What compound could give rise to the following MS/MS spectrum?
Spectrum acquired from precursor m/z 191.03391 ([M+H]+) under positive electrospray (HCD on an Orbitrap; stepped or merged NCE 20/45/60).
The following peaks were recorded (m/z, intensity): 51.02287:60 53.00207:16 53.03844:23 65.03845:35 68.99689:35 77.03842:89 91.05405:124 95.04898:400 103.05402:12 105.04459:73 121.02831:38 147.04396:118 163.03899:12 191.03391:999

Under [M+H]+, neutral M equals 191.03391 - 1.0073 = 190.0266 Da.
Candidates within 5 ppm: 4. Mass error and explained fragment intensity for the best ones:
C10H6O4 +0.1 ppm, 93%
C8H8F2OS +1.3 ppm, 75%
C5H7ClN4O2 +4.6 ppm, 20%
C5H9F3O2S -4.7 ppm, 1%
Discriminating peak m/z 147.04396: C10H6O4 explains as C9H7O2+; C8H8F2OS has no candidate.
C10H6O4 is favoured by the fragmentation data (+0.1 ppm; RDBE 8).
Main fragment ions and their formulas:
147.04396 C9H7O2+, loss of carbon dioxide (CO2)
77.03842 C6H5+, loss of C4H2O4; phenyl
Parts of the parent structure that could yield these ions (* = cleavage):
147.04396 *c1cc(=O)c2ccccc2o1
Assigned: chromocarb / C10H6O4 / c1c(C(=O)O)oc2ccccc2c1=O
